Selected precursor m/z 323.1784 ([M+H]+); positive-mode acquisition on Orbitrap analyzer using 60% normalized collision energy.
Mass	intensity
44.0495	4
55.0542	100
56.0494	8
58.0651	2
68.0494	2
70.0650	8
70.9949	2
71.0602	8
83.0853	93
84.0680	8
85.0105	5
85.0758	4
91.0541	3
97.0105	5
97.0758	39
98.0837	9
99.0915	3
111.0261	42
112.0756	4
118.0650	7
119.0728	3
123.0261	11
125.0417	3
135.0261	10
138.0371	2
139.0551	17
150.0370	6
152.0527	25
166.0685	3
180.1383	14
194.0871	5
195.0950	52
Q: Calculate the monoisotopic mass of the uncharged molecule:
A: 322.1715
Q: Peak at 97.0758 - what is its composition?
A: C5H9N2+
Q: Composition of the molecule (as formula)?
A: C17H26N2O2S
Q: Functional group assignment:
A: amide; alcohol; tertiary amine; piperazine; thiophene
Q: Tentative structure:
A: O=C(CC1CCCC1)N1CCN(CC(O)c2cccs2)CC1
